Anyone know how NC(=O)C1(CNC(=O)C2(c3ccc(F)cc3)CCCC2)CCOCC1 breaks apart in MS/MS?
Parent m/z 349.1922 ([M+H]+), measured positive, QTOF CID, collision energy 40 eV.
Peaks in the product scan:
large | 109.045 [C7H6F+], 163.092 [C11H12F+]
medium | 97.065 [C6H9O+]
small | 67.054 [C5H7+]
CCS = 180.7
